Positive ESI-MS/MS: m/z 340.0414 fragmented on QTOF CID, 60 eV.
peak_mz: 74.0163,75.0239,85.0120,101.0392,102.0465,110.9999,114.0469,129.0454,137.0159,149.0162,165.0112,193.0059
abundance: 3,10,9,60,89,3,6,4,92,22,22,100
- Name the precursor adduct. [M+H]+
- What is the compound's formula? C15H14ClNO4S
- What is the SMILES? O=C(NC1(C(=O)O)CCSC1)c1oc2ccc(Cl)cc2c1C
